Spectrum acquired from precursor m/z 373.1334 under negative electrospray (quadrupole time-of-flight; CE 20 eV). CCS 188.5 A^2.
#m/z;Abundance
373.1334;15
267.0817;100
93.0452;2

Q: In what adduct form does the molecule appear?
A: [M-H]-
Q: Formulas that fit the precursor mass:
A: C19H15FN8 (+0.8 ppm), C16H24F2N4S2 (-1.0 ppm), C18H22N4O3S (-1.6 ppm), C18H28ClO4P (-1.9 ppm); 106 CHNOPSFCl formulas within 10 ppm
Q: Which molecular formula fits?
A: C18H22N4O3S
Q: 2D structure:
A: O=C(NCCc1cnccn1)c1cccc(S(=O)(=O)N2CCCCC2)c1
